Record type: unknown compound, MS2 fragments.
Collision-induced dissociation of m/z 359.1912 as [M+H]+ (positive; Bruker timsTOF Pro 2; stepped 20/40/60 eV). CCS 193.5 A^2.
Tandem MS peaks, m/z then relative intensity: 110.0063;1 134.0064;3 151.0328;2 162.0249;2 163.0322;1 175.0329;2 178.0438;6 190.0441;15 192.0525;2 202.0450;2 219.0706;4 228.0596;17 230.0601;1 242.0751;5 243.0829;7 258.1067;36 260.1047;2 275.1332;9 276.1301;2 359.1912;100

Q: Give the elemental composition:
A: C19H26N4OS
Q: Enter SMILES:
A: CC(C)CC(=O)NC1CN(c2cc(-c3cccs3)ncn2)CC1(C)C
